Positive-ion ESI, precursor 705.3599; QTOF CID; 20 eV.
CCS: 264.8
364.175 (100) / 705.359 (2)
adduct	[2M+Na]+
formula	C18H23N5O2
fragments	364.175 C18H23N5NaO2+
